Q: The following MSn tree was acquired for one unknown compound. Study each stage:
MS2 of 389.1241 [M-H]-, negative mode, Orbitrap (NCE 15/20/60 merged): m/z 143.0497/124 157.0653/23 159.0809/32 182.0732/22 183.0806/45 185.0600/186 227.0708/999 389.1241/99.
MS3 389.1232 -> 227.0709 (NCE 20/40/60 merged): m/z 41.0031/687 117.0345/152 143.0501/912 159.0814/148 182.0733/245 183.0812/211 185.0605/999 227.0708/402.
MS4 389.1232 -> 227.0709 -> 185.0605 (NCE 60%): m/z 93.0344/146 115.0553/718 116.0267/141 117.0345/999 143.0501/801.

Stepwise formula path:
C20H21O8- -(C6H10O5)-> C14H11O3- -(C2H2O)-> C12H9O2-
What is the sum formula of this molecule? C20H22O8
Anyone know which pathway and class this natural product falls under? Shikimates and Phenylpropanoids > Stilbenoids > Monomeric stilbenes
Output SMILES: OCC1OC(Oc2cc(O)cc(C=Cc3ccc(O)cc3)c2)C(O)C(O)C1O
Exam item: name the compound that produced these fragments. Resveratrol 3-Glucoside
Taxa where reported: Vitis vinifera, Picea sitchensis and 46 more
